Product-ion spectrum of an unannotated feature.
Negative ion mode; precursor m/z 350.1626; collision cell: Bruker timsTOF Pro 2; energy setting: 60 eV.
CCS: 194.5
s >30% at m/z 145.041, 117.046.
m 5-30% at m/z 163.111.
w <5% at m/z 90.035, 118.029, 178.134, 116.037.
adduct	[M-H]-
formula	C19H21N5O2
smiles	Cn1nc(C2CCCCC2)cc1NC(=O)c1n[nH]c2ccccc2c1=O
name	N-(3-cyclohexyl-1-methyl-1H-pyrazol-5-yl)-4-oxo-1,4-dihydrocinnoline-3-carboxamide
